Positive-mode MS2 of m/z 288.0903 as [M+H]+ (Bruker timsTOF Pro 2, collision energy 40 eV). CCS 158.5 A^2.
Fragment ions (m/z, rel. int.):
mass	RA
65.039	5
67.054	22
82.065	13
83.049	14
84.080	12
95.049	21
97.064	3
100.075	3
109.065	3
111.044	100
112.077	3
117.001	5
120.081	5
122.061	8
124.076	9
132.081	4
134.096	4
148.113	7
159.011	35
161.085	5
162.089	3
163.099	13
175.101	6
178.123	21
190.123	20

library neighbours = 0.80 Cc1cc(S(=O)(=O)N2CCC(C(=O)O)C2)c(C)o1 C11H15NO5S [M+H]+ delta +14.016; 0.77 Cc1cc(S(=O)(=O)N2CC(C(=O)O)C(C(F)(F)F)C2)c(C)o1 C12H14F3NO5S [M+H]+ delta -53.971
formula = C12H17NO5S
fragments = 159.011 C6H7O3S+; 111.044 C6H7O2+; 67.054 C5H7+
smiles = Cc1cc(S(=O)(=O)N2CC(C)C(C(=O)O)C2)c(C)o1
